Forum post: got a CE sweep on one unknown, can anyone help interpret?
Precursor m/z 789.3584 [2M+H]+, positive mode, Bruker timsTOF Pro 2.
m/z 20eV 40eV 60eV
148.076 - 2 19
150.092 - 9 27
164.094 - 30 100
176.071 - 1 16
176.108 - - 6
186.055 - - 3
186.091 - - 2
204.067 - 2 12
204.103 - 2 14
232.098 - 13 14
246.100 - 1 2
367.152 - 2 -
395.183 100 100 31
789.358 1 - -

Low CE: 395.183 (C20H23N6O3+) most intense. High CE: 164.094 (C7H10N5+) most intense.
1. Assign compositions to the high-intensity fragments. 395.183 C20H23N6O3+, 204.103 C12H14NO2+, 176.071 C10H10NO2+, 164.094 C7H10N5+, 150.092 C9H12NO+, 148.076 C9H10NO+
2. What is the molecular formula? C20H22N6O3
3. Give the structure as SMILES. CCNc1cnc(-c2noc(C3CC(=O)N(c4ccccc4OCC)C3)n2)cn1
